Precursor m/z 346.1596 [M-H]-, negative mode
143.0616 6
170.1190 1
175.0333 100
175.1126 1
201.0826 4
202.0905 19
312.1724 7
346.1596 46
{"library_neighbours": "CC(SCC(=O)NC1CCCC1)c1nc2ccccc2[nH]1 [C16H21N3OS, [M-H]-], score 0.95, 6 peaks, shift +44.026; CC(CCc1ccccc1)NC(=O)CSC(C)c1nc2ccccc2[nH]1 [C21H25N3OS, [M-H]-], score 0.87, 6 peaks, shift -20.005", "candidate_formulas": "C18H25N3O2S (+0.4 ppm), C13H25F4N3OS (+4.1 ppm), C14H21N9S (+8.1 ppm); 49 CHNOPSFCl formulas within 10 ppm", "formula": "C18H25N3O2S", "rdbe": "8", "smiles": "CC(SCC(=O)NCC1(O)CCCCC1)c1nc2ccccc2[nH]1", "instrument": "Bruker timsTOF Pro 2", "collision_energy": "20 eV", "ccs": "183.5"}
